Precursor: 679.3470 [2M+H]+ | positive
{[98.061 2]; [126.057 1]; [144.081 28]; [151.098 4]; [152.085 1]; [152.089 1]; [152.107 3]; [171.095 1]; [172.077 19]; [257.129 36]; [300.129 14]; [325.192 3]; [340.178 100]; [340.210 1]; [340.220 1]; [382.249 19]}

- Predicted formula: C18H21N5O2
- 2D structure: Cc1cn(CC(=O)NCCCC(=O)Nc2cn[nH]c2)c2ccccc12
- What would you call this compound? 4-[2-(3-methyl-1H-indol-1-yl)acetamido]-N-(1H-pyrazol-4-yl)butanamide
- Which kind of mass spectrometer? Bruker timsTOF Pro 2
- Collision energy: 20/40/60 eV combined
- Collision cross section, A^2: 254.9
